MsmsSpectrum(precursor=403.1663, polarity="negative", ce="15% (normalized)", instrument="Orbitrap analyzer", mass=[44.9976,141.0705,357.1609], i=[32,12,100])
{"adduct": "[M+HCOO]-", "neutral_losses": "CH2O2 (formic acid from the adduct) to 357.1609", "formula": "C23H22N2O2", "groups": "amide, lactam, benzene ring", "smiles": "O=C(Cc1cccc2ccccc12)Nc1cccc(N2CCCCC2=O)c1"}
